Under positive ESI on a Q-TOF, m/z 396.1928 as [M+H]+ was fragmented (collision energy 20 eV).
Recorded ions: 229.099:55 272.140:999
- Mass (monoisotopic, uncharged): 395.1845
- Top-ranked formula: C22H25N3O4
- What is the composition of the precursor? C22H26N3O4+
- Loss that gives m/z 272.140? C7H8O2
- What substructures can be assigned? amide, benzene ring, morpholine, furan
- Top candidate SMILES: Cc1ccc(C2COCCN2C(=O)c2nn(CC(C)C)c(=O)c3ccccc23)o1
